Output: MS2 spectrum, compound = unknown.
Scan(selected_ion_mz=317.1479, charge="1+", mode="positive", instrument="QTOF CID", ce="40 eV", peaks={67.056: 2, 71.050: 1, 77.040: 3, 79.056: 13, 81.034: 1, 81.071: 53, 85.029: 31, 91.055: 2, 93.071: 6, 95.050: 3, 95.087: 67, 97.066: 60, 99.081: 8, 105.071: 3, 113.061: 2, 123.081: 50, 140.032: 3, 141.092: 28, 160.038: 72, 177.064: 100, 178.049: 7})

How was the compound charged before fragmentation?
[M+H]+
Monoisotopic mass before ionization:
316.1399
Can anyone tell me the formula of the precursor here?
C15H20F3N2O2+
Molecular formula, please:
C15H19F3N2O2
Detected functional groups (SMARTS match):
amide, pyridine, trifluoromethyl
Structure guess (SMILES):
C1CCOC(CCC(=O)NCc2cccc(C(F)(F)F)n2)C1
